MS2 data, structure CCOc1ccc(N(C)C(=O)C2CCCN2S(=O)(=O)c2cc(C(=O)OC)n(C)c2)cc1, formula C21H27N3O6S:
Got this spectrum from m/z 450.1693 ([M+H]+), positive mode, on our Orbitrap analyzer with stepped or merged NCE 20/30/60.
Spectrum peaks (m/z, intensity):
strong (>30%): 154.0497 202.0168 [C7H8NO4S+] 271.0747 [C11H15N2O4S+]
medium (5-30%): 138.0550 [C7H8NO2+] 450.1709 [C21H28N3O6S+]
weak (<5%): 55.0541 [C4H7+] 85.0758 166.0609 368.0321
